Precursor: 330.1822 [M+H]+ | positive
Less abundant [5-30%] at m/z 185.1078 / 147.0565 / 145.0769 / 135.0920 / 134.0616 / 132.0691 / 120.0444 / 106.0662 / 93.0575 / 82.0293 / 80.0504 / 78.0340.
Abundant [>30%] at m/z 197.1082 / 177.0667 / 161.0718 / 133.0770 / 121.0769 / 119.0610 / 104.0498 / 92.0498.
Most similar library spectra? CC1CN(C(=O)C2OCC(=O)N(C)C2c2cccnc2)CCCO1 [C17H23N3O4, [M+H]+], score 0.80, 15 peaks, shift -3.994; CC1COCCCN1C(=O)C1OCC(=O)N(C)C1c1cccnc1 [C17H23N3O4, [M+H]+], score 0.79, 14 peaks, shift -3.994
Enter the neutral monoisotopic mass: 329.1739
What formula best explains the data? C18H23N3O3
Identify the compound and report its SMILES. CN1C(=O)COC(C(=O)N2CCCC23CCC3)C1c1cccnc1
Which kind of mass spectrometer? Bruker timsTOF Pro 2
Energy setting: 60 eV
Collision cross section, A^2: 185.1
